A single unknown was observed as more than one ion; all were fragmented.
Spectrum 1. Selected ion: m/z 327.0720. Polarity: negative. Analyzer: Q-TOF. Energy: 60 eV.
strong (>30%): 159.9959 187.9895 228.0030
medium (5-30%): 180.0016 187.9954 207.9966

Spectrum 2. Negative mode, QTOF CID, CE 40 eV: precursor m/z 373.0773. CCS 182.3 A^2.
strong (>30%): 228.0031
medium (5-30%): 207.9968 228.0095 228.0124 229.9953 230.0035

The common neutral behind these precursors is 328.0793 from 327.0720 as [M-H]-, 328.0791 from 373.0773 as [M+HCOO]-.
1. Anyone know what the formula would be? C15H15ClF2N2O2
2. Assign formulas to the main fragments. from the [M-H]- precursor, 228.0030 C10H5ClF2NO-, 207.9966 C10H4ClFNO-, 187.9895 C10H3ClNO-, 180.0016 C9H4ClFN-, 159.9959 C9H3ClN-
3. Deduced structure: CC(C)NC(=O)COc1cc(C(F)F)nc2ccc(Cl)cc12
